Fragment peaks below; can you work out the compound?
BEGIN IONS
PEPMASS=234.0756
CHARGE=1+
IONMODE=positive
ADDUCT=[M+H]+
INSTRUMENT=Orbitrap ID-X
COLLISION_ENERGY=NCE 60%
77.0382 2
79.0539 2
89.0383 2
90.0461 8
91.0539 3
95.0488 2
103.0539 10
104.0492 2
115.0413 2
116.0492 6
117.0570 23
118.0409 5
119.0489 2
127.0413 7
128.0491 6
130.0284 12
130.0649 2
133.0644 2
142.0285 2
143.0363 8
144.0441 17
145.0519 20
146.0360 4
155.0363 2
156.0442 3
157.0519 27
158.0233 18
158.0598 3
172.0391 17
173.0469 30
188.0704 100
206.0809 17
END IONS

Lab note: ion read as [M+H]+, so M = 234.0756 - 1.0073 = 233.0683 Da.
Against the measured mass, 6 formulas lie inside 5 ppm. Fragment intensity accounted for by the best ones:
C10H13F2NOS -1.1 ppm, 22%
C12H11NO4 -2.1 ppm, 100%
C6H12N5O3P +2.3 ppm, 59%
C13H12FNS +3.8 ppm, 21%
The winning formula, C12H11NO4, shows a -2.1 ppm deviation and RDBE 8.
Main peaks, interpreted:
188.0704 C11H10NO2+, loss of formic acid (or H2O + CO) (CH2O2)
173.0469 C10H7NO2+, loss of C2H5O2
172.0391 C10H6NO2+, loss of C2H6O2
158.0233 C9H4NO2+, loss of C3H8O2
157.0519 C10H7NO+, loss of C2H5O3
145.0519 C9H7NO+, loss of C3H5O3
144.0441 C9H6NO+, loss of C3H6O3
These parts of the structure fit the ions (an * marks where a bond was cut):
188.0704 *c1ccc2cc(OC)c(OC)cc2n1
ID: c1cc(C(=O)O)nc2cc(OC)c(OC)cc12  FORMULA: C12H11NO4
